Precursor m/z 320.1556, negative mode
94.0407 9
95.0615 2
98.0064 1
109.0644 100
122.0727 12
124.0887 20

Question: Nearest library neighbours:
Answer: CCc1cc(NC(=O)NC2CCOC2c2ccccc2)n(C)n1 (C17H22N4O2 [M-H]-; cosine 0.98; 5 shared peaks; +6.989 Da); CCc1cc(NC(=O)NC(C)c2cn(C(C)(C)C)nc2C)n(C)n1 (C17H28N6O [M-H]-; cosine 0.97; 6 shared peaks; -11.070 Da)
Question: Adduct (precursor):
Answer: [M-H]-
Question: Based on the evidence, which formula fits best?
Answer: C15H23N5OS
Question: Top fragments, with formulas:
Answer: 124.0887 C6H10N3-; 122.0727 C6H8N3-; 94.0407 C4H4N3-
Question: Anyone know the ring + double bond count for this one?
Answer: 7
Question: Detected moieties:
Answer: urea, pyrazole, thiazole
Question: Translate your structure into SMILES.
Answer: CCc1cc(NC(=O)NC(C)(CC)c2nc(C)cs2)n(C)n1
Question: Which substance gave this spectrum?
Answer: 3-(3-ethyl-1-methyl-1H-pyrazol-5-yl)-1-[2-(4-methyl-1,3-thiazol-2-yl)butan-2-yl]urea
Question: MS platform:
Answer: Bruker timsTOF Pro 2
Question: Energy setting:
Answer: 60 eV
Question: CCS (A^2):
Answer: 186.8
